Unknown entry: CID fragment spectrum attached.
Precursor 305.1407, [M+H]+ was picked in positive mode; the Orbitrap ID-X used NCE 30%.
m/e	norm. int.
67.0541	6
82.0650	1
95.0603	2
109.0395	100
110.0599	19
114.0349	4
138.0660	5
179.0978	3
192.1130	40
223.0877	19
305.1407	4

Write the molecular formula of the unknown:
C15H17FN4O2
Which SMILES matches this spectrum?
Cn1nccc1C(=O)N1CCC(COc2ccc(F)cn2)C1
Any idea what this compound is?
5-fluoro-2-{[1-(1-methyl-1H-pyrazole-5-carbonyl)pyrrolidin-3-yl]methoxy}pyridine
